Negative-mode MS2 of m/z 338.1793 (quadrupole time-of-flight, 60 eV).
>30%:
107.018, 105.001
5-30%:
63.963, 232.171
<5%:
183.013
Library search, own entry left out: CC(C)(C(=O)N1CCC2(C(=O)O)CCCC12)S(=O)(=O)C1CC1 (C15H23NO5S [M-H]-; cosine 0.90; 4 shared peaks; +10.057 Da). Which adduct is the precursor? [M-H]-. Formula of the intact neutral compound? C18H29NO3S. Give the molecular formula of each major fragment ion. 232.171 C15H22NO-; 183.013 C8H7O3S-; 107.018 C3H7O2S-; 105.001 C3H5O2S-; 63.963 O2S-. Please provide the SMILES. C1(S(=O)(=O)C(C)(C)C(=O)NCC2C3CC4CC(C3)CC2C4)CC1.
